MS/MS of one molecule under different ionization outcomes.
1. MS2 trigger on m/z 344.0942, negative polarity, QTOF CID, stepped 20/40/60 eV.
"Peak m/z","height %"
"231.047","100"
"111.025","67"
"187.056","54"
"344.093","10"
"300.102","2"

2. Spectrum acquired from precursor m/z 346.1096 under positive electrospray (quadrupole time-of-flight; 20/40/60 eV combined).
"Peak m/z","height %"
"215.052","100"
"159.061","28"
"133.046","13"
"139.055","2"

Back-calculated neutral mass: 345.1015 from 344.0942 as [M-H]-; 345.1023 from 346.1096 as [M+H]+.
1. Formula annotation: C18H16FNO5
2. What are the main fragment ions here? from the [M-H]- precursor, 187.056 C12H8FO-, 111.025 C6H4FO-
3. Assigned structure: O=C(O)C1COCCN1C(=O)c1ccc(Oc2cccc(F)c2)cc1
